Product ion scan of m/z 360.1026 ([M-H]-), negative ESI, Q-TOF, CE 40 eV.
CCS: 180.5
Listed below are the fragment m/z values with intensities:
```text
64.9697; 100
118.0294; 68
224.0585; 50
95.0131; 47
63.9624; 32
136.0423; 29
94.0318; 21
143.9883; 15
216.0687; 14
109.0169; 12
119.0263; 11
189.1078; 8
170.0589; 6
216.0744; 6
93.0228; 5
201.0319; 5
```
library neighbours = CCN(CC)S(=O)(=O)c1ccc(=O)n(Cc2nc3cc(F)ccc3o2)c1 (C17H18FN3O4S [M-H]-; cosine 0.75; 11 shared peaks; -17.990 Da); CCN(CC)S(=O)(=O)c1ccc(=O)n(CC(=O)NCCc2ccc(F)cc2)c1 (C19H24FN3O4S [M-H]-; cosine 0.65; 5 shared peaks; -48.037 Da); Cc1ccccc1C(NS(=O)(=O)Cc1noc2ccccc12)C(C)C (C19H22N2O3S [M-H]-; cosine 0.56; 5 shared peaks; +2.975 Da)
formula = C17H19N3O4S
precursor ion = C17H18N3O4S-
smiles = CCN(CC)S(=O)(=O)c1ccc(=O)n(Cc2nc3ccccc3o2)c1
